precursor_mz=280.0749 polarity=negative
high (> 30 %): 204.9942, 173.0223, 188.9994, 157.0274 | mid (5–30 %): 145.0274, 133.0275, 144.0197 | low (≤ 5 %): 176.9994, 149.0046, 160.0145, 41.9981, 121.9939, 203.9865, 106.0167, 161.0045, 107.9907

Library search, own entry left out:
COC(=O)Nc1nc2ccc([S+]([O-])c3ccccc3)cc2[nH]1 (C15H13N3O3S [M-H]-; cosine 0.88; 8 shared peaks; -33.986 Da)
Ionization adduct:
[M-H]-
Possible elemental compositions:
C7H16ClN7OS (-1.4 ppm), C9H17Cl2N5O (+4.1 ppm), C12H15N3O3S (-4.4 ppm), C8H17ClN5O2P (+4.8 ppm); 17 CHNOPSFCl formulas within 5 ppm
Molecular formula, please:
C12H15N3O3S
Which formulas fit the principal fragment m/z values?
204.9942 C8H3N3O2S-; 188.9994 C8H3N3OS-; 176.9994 C7H3N3OS-; 173.0223 C8H3N3O2-; 157.0274 C8H3N3O-; 149.0046 C6H3N3S-; 145.0274 C7H3N3O-; 144.0197 C7H2N3O-
Interpret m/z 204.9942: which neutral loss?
C4H11O
Diagnostic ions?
41.9981 = cyanate
Functional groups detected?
methoxy, carbamate, benzene ring, imidazole
Proposed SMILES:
CCC[S+]([O-])c1ccc2nc(NC(=O)OC)[nH]c2c1
Exam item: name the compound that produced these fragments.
Ricobendazole
Natural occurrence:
Penicillium solitum
MS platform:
Orbitrap ID-X
CE:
NCE 60%
